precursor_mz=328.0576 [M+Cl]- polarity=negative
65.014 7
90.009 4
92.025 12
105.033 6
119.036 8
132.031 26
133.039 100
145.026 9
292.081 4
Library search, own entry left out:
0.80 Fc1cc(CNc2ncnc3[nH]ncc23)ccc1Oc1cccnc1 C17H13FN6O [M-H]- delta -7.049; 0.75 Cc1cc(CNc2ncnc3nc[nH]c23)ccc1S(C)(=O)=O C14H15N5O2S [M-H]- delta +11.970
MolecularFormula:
C13H10F3N5
Fragment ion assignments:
145.026 C7H4F3-; 133.039 C5H3N5-; 132.031 C5H2N5-
Deduced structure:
c1n[nH]c2ncnc(NCc3cccc(C(F)(F)F)c3)c12
Instrument:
Orbitrap ID-X
Collision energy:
NCE 60%
